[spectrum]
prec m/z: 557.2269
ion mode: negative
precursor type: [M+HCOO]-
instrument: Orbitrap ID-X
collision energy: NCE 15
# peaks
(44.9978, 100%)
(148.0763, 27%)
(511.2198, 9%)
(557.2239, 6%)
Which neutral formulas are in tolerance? C29H31F3N2O3 (0.0 ppm), C19H38ClFN8OS2 (+0.9 ppm), C24H40ClF3N2S2 (+2.6 ppm); 156 CHNOPSFCl formulas within 5 ppm. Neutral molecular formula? C29H31F3N2O3. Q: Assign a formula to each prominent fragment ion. 511.2198 C29H30F3N2O3-, 148.0763 C9H10NO-. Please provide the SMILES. COc1cc2c(cc1OC)CCN(C(C(=O)NC)c1ccccc1)C2CCc1ccc(C(F)(F)F)cc1. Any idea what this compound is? Almorexant.
